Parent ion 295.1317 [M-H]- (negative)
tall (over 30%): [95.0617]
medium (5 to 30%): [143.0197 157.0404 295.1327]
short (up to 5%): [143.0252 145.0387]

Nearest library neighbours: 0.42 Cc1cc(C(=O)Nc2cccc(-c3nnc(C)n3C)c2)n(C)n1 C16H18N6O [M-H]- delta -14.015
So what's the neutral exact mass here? 296.1386
Formulas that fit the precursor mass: C12H25FN2OS2 (-0.9 ppm), C15H16N6O (+1.4 ppm), C7H17F5N6O (+1.9 ppm), C9H18F2N6O3 (-6.3 ppm), C17H22F2S (-6.9 ppm); 30 CHNOPSFCl formulas within 10 ppm
Neutral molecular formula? C15H16N6O
Key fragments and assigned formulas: 95.0617 C5H7N2-
Contained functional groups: amide; benzene ring; pyrazole
Compound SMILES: Cc1cc(C(=O)Nc2cccc(-c3ncn(C)n3)c2)n(C)n1
What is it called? 1,3-dimethyl-N-[3-(1-methyl-1H-1,2,4-triazol-3-yl)phenyl]-1H-pyrazole-5-carboxamide
Which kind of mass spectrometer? Bruker timsTOF Pro 2
CE: 40 eV
CCS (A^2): 180.7
